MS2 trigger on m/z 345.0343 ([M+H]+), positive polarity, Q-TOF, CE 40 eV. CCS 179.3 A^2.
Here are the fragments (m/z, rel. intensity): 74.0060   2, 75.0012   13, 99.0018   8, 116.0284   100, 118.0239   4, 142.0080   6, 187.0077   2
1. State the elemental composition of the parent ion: C13H15Cl2N4OS+
2. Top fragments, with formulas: 116.0284 C3H6N3S+, 99.0018 C3H3N2S+
3. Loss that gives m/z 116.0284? C10H9Cl2NO
4. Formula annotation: C13H14Cl2N4OS
5. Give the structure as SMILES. O=C(Nc1nnc(C)s1)NC(C)(C)c1ccc(Cl)c(Cl)c1
